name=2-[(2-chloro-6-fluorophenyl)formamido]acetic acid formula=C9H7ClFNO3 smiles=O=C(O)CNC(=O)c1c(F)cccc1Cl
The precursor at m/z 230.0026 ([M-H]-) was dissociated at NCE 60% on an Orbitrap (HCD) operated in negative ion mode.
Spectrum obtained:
41.9981 100 CNO-
100.0035 31 C3H2NO3-
56.0137 15 C2H2NO-
72.0086 6 C2H2NO2-
